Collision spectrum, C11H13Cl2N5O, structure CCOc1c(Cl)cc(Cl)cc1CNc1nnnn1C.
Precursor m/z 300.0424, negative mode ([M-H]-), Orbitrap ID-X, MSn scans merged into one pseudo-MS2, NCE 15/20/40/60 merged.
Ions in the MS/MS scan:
40.0065 9;
42.0094 64;
55.0300 85;
98.0472 32 "C2H4N5-";
160.9562 6 "C6H3Cl2O-";
174.9723 5 "C7H5Cl2O-";
228.9938 100;
272.0104 43 "C9H8Cl2N5O-";
300.0416 36 "C11H12Cl2N5O-"
